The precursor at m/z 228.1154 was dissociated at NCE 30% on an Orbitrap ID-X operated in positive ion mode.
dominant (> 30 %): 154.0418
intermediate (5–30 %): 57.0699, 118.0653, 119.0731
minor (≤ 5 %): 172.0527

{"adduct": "[M+H]+", "neutral_mass": "227.1077", "precursor_ion": "C12H19ClNO+", "fragments": "154.0418 C8H9ClN+; 119.0731 C8H9N+; 118.0653 C8H8N+; 57.0699 C4H9+", "diagnostic_ions": "57.0699 = butyl cation", "formula": "C12H18ClNO", "rdbe": "4", "class": "Benzene and substituted derivatives / Halobenzenes", "groups": "alcohol, secondary amine, benzene ring, aryl chloride", "smiles": "CC(C)(C)NCC(O)c1ccccc1Cl"}
